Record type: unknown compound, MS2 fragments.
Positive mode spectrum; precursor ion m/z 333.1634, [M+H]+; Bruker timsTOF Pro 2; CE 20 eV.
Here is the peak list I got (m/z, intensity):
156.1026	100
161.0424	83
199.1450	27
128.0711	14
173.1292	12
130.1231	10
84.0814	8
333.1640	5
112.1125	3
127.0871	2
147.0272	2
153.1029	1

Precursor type [M+H]+; M(neutral) = 333.1634 - 1.0073 = 332.1561 Da.
Taking C18H24N2O2S from the 51 candidates at 10 ppm (+0.8 ppm error, RDBE 8).
MS2 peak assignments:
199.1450 C10H19N2O2+, loss of C8H6S
173.1292 C8H17N2O2+, loss of C10H8S
161.0424 C10H9S+, loss of C8H16N2O2
156.1026 C8H14NO2+, loss of C10H11NS
130.1231 C7H16NO+, loss of C11H9NOS
128.0711 C6H10NO2+, loss of C12H15NS
84.0814 C5H10N+, loss of C13H15NO2S; tetrahydropyridinium (piperidine type)
Fragment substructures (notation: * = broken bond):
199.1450 *C(C)NC(=O)N1CCC(OCC)CC1
173.1292 *NC(=O)N1CCC(OCC)CC1
161.0424 *C(C)c1csc2ccccc12
156.1026 *C(=O)N1CCC(OCC)CC1
Confirmed: CCOC1CCN(C(=O)NC(C)c2csc3ccccc23)CC1 (C18H24N2O2S).
